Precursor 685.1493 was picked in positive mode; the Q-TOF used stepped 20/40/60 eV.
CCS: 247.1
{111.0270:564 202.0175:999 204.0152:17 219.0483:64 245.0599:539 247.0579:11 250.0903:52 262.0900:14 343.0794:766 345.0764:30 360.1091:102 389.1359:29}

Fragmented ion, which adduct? [2M+H]+
Molecular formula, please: C14H18N2O4S2
Anyone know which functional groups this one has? amide; sulfonamide; furan; thiophene
Which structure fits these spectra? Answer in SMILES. CNS(=O)(=O)c1cc(C(=O)N(C)Cc2sccc2C)c(C)o1
